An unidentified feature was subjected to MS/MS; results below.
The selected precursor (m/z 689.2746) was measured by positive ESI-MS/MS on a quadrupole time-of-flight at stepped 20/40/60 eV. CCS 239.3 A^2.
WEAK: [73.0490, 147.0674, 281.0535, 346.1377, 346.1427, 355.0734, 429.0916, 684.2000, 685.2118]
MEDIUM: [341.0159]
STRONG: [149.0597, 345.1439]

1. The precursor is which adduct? [2M+H]+
2. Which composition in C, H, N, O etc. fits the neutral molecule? C16H19F3N2O3
3. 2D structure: COc1cc(C(=O)N(C)C2CCN(CC(F)(F)F)C2=O)ccc1C
4. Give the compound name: 3-methoxy-N,4-dimethyl-N-[2-oxo-1-(2,2,2-trifluoroethyl)pyrrolidin-3-yl]benzamide
